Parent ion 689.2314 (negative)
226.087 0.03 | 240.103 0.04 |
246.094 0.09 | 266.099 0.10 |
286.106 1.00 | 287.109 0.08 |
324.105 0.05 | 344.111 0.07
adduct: [2M-H]-
formula: C16H18F3NO4
rdbe: 7
groups: carboxylic acid, amide, benzene ring, trifluoromethyl
smiles: O=C(O)COc1cccc(NC(=O)C2CCCCC2C(F)(F)F)c1
instrument: Bruker timsTOF Pro 2
collision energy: 60 eV
ccs: 238.0
